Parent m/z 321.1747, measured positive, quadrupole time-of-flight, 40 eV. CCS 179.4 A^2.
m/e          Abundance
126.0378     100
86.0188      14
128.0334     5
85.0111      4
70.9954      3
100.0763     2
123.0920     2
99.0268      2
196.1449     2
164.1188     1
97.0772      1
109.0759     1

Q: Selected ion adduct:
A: [M+H]+
Q: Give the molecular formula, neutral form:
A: C16H24N4OS
Q: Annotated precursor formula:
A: C16H25N4OS+
Q: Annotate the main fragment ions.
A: 126.0378 C6H8NS+
Q: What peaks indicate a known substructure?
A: 100.0763 = methylene-morpholinium
Q: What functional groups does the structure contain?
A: tertiary amine; morpholine; pyrazole; thiazole
Q: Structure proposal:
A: Cc1nc(Cn2nc(C)c(C3COCCN3C)c2C)sc1C
